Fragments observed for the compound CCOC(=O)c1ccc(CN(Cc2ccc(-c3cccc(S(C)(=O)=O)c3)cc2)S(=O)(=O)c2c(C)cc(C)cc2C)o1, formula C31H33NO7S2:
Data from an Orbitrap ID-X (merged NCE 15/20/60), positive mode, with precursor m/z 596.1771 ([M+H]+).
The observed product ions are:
TALL [above 30% of base peak]: 125.0231 [C6H5O3+], 153.0546 [C8H9O3+], 245.0633 [C14H13O2S+]
MEDIUM [5-30%]: 79.0176 [C5H3O+], 95.0125 [C5H3O2+], 96.0440, 97.0281 [C5H5O2+], 105.0696 [C8H9+], 106.0774 [C8H10+], 119.0853 [C9H11+], 139.0574 [C8H11S+], 166.0777 [C13H10+], 183.0475 [C9H11O2S+]
SHORT [below 5%]: 81.0332 [C5H5O+], 165.0699 [C13H9+], 168.0655 [C8H10NO3+], 198.0674, 212.0743 [C10H14NO2S+], 259.0998, 311.0751
